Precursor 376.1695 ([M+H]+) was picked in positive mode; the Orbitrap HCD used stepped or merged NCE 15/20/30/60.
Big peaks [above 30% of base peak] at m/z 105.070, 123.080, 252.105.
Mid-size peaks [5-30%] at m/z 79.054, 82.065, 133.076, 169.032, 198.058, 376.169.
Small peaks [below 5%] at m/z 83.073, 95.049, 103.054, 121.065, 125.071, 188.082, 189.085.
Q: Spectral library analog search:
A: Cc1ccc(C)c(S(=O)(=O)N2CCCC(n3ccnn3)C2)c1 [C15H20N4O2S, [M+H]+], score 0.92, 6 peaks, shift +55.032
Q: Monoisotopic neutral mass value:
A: 375.1617
Q: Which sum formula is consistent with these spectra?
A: C19H25N3O3S
Q: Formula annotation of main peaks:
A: 252.105 C13H18NO2S+; 198.058 C9H12NO2S+; 169.032 C8H9O2S+; 133.076 C8H9N2+; 105.070 C8H9+; 103.054 C8H7+; 82.065 C5H8N+
Q: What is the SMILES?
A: c1(OC2CCCN(S(=O)(=O)c3cc(C)ccc3C)C2)cc(C)nc(C)n1
